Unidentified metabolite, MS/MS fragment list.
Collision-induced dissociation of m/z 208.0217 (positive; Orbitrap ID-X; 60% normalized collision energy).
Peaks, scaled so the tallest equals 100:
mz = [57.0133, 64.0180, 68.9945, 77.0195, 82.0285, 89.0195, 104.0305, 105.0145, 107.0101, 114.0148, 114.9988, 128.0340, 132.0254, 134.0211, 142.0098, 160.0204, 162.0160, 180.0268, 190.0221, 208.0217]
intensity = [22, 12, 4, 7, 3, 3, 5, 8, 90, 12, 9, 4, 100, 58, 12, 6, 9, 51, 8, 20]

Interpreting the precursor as [M+H]+ gives M = 208.0217 - 1.0073, i.e. 207.0144 Da.
Considering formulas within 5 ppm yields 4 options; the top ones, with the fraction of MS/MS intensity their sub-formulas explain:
C7H4F3NO3 +0.5 ppm, 97%
C13H5NS +0.7 ppm, 3%
C5H9N3O2S2 +3.9 ppm, 5%
C10H6FNOS -4.8 ppm, 9%
The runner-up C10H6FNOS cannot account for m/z 134.0211, which C7H4F3NO3 explains as C5H3F3N+.
Fragment-based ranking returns C7H4F3NO3; error = +0.5 ppm, RDBE = 5.
Diagnostic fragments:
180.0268 C6H5F3NO2+, loss of carbon monoxide (CO)
142.0098 C6H2F2NO+, loss of CH3FO2
134.0211 C5H3F3N+, loss of C2H2O3
114.0148 C5H2F2N+, loss of C2H3FO3
64.0180 C4H2N+, loss of C3H3F3O3
The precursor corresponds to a C7H4F3NO3 species with structure O=C(O)c1cc(C(F)(F)F)c[nH]c1=O.
